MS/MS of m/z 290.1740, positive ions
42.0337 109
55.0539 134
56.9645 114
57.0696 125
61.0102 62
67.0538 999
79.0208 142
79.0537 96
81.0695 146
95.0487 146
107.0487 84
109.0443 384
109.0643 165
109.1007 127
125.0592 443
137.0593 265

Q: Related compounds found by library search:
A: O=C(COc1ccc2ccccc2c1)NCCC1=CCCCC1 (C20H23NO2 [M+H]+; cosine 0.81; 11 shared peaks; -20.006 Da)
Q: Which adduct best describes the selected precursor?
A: [M+H-H2O]+
Q: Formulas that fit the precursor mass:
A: C18H26FNS (+0.9 ppm), C10H22FN7O3 (+1.5 ppm), C17H25NO4 (-3.5 ppm); 7 CHNOPSFCl formulas within 5 ppm
Q: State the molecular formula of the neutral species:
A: C17H25NO4
Q: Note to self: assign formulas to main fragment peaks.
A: 137.0593 C8H9O2+; 125.0592 C7H9O2+; 109.1007 C8H13+; 109.0643 C7H9O+; 95.0487 C6H7O+; 81.0695 C6H9+; 67.0538 C5H7+; 55.0539 C4H7+
Q: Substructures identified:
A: amide; alcohol; methoxy; benzene ring
Q: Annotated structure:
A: COc1cccc(OCC(=O)NCC(O)C2CCCCC2)c1
Q: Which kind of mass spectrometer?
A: Orbitrap ID-X
Q: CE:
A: 60% (normalized)
